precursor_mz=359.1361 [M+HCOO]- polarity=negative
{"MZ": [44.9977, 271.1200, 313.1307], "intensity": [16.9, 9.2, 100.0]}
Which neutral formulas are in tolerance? C16H18N4O3 (0.0 ppm), C15H26Cl2F2 (-0.2 ppm), C12H23FO8 (+0.6 ppm), C12H22F3N2O2P (+2.5 ppm); 21 CHNOPSFCl formulas within 5 ppm. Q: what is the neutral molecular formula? C16H18N4O3. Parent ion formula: C17H19N4O5-. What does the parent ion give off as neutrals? CH2O2 (formic acid from the adduct) to 313.1307. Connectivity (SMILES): N(C(C)=O)c1ccc(Oc2ccc(NC(C)=O)c(N)c2)cc1N. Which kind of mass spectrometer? Orbitrap ID-X. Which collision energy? NCE 20.
